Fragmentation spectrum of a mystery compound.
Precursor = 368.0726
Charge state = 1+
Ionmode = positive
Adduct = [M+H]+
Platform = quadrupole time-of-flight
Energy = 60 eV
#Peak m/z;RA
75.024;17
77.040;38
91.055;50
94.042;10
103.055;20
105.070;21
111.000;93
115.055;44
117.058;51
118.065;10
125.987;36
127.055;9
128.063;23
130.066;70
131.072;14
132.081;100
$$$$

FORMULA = C17H18ClNO4S
SMILES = COc1cc(Cl)ccc1S(=O)(=O)N1CCOC(c2ccccc2)C1
NAME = 4-(4-chloro-2-methoxybenzenesulfonyl)-2-phenylmorpholine
